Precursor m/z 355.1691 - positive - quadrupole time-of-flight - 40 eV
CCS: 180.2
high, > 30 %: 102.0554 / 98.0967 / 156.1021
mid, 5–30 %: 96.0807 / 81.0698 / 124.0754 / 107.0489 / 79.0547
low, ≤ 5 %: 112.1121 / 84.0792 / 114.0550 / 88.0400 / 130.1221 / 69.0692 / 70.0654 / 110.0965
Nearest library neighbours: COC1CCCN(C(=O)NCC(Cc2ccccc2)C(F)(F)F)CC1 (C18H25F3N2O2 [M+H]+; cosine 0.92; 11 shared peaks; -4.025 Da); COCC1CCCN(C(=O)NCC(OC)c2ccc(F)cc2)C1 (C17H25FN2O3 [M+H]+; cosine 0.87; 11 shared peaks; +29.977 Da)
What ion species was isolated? [M+H]+
Formula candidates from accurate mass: C17H26N2O4S (+1.4 ppm), C14H24F6O3 (-3.2 ppm), C14H22N6O5 (-9.4 ppm); 60 CHNOPSFCl formulas within 10 ppm
Write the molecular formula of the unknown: C17H26N2O4S
Major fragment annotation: 156.1021 C8H14NO2+; 98.0967 C6H12N+; 96.0807 C6H10N+
In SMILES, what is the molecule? CCS(=O)(=O)c1ccc(CNC(=O)N2CCCC(OC)CC2)cc1
